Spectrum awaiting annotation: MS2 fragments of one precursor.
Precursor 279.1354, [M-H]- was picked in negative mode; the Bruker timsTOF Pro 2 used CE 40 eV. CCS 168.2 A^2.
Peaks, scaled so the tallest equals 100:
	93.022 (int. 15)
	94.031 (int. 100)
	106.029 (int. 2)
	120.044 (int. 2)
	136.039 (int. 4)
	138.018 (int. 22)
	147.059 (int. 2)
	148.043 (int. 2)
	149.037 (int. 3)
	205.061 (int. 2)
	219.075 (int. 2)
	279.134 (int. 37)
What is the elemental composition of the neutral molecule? C14H20N2O4. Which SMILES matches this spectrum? CC(C)OCC1CN(C(=O)c2cc[nH]c(=O)c2)CCO1.
